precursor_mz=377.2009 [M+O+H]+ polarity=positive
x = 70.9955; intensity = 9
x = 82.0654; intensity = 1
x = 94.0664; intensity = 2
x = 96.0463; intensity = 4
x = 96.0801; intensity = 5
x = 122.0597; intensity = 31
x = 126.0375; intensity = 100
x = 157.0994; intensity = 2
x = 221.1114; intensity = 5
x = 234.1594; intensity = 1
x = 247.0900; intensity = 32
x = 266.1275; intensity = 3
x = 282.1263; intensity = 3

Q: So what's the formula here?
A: C19H28N4OS
Q: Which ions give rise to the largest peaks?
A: 247.0900 C13H15N2OS+; 221.1114 C12H17N2S+; 126.0375 C6H8NS+; 122.0597 C7H8NO+; 96.0801 C6H10N+
Q: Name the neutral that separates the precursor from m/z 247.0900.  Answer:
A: C6H14N2O
Q: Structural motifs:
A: amide; tertiary amine; piperidine; thiazole
Q: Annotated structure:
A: CCc1nc(CN2CCC(CNC(=O)c3c(C)ccn3C)CC2)cs1
Q: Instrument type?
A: Bruker timsTOF Pro 2
Q: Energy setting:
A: 40 eV
Q: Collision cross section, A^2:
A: 197.5
